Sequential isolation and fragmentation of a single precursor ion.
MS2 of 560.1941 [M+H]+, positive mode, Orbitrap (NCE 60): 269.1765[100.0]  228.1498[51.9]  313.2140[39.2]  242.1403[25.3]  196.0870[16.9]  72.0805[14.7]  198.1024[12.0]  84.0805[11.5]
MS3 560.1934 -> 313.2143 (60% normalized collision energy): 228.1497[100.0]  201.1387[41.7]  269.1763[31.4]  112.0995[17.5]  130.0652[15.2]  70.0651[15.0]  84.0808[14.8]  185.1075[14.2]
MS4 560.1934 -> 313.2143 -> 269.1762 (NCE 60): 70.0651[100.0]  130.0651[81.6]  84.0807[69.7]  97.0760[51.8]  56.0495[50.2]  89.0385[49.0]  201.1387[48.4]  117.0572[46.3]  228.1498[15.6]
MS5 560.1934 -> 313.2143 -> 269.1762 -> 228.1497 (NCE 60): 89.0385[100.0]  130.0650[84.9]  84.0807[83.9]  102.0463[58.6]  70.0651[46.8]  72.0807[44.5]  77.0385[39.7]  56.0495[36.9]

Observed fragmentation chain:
C26H32Cl2N7O3+ -(C9H7Cl2NO3)-> C17H25N6+ -(CH4N2)-> C16H21N4+ -(C2H3N)-> C14H18N3+
- MolecularFormula: C26H31Cl2N7O3
- Write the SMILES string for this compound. CCN1CCN(c2ccc(Nc3cc(N(C)C(=O)Nc4c(Cl)c(OC)cc(OC)c4Cl)ncn3)cc2)CC1
- Name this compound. Infigratinib
